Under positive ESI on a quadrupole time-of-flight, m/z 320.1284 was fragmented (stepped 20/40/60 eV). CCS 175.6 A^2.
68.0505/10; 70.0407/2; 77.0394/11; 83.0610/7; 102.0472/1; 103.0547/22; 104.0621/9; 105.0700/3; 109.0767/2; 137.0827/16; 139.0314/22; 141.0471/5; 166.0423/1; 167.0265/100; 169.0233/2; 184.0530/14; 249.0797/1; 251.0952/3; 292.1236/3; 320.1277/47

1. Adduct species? [M+H]+
2. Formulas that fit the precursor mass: C15H18ClN5O (+3.6 ppm), C10H15F6N5 (-6.4 ppm), C15H23F2NS2 (-9.0 ppm); 48 CHNOPSFCl formulas within 10 ppm
3. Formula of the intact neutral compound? C15H18ClN5O
4. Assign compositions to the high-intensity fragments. 167.0265 C9H8ClO+; 139.0314 C8H8Cl+; 103.0547 C8H7+
5. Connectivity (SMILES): n1nccn1C1CNCC1NC(=O)c1cc(C)c(C)cc1Cl
6. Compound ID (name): 2-chloro-4,5-dimethyl-N-[(3R,4S)-4-(1H-1,2,3-triazol-1-yl)pyrrolidin-3-yl]benzamide
